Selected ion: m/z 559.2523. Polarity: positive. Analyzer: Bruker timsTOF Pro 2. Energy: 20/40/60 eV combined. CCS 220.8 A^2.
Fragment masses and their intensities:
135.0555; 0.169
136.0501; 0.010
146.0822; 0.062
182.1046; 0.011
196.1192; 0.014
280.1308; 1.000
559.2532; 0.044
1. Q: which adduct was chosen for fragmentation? [2M+H]+
2. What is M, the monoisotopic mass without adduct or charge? 279.1219
3. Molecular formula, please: C13H17N3O4
4. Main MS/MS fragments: 280.1308 C13H18N3O4+, 146.0822 C6H12NO3+, 135.0555 C7H7N2O+
5. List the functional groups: carboxylic acid, amide, morpholine, pyrimidine
6. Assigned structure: Cc1ncc(C(=O)N2CCOCC2CC(=O)O)c(C)n1
